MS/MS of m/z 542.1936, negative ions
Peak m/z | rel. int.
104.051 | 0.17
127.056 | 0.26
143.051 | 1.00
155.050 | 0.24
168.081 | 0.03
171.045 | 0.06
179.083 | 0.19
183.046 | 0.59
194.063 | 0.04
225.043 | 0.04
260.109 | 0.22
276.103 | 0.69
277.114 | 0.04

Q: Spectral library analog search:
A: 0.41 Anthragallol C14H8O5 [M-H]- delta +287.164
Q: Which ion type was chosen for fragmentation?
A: [M+HCOO]-
Q: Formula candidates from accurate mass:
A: C18H38ClFNO9P (-0.6 ppm), C29H27N3O5 (+0.7 ppm), C16H35ClF2N5O6P (-5.5 ppm), C17H31ClF2N9O2P (-8.2 ppm); 298 CHNOPSFCl formulas within 10 ppm
Q: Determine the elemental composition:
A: C29H27N3O5
Q: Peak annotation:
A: 276.103 C18H14NO2-, 183.046 C12H7O2-, 155.050 C11H7O-, 143.051 C10H7O-, 127.056 C10H7-
Q: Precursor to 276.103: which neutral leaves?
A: C12H14N2O5
Q: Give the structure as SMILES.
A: O=C(NCc1ccccc1)c1cc2ccccc2cc1OCC(=O)N1CCN(C(=O)c2ccco2)CC1
Q: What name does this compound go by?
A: N-benzyl-3-{2-[4-(furan-2-carbonyl)piperazin-1-yl]-2-oxoethoxy}naphthalene-2-carboxamide
Q: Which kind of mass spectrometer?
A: Bruker timsTOF Pro 2
Q: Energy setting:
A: 60 eV
Q: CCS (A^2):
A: 228.3
